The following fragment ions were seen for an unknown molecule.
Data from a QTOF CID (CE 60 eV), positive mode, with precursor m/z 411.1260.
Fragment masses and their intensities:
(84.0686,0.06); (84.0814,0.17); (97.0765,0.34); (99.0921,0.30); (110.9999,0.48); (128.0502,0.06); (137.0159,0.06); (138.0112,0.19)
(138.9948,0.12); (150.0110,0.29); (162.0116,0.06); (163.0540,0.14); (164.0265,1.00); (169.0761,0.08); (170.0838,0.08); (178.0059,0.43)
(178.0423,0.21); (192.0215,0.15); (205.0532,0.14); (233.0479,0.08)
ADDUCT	[M+H]+
FORMULA	C18H23ClN4O3S
GROUPS	tertiary amine, sulfonamide, benzene ring, piperazine, pyrrolidine, aryl chloride
SMILES	O=S(=O)(N1CCCC1)N1CCN(Cc2cc(-c3ccc(Cl)cc3)no2)CC1
